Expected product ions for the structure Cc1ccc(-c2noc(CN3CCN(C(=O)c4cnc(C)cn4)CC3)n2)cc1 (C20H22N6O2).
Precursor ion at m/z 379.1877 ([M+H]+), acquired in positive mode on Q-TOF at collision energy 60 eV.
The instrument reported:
66.034; I=8 "C4H4N+",
70.066; I=3 "C4H8N+",
83.061; I=5 "C4H7N2+",
93.045; I=100 "C5H5N2+",
97.076; I=24 "C5H9N2+",
98.084; I=75 "C5H10N2+",
120.056; I=23 "C6H6N3+",
121.040; I=16 "C6H5N2O+",
160.088; I=3 "C9H10N3+",
164.082; I=17 "C8H10N3O+",
176.082; I=2 "C9H10N3O+",
190.098; I=16 "C10H12N3O+"
CCS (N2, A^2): 200.4
